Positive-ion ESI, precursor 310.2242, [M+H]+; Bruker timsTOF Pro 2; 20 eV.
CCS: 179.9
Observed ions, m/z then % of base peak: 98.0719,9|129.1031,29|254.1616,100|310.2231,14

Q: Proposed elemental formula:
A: C15H27N5O2
Q: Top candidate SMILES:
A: Cc1cc(NC(=O)CN(C)C2CNCC2O)n(C(C)(C)C)n1
